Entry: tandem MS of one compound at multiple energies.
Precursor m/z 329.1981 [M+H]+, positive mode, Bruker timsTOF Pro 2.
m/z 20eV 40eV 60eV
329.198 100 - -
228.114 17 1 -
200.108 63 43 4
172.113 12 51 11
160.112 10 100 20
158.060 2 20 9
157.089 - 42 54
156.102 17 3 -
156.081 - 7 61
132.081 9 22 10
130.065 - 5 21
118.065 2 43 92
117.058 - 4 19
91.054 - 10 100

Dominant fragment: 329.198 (C18H25N4O2+) at low energy, 91.054 (C7H7+) at high energy.
- Formula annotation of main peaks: 228.114 C13H14N3O+; 91.054 C7H7+
- What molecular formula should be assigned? C18H24N4O2
- Annotated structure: Cc1ccc(-n2nnc(C(=O)NCC3CCCO3)c2C(C)C)cc1
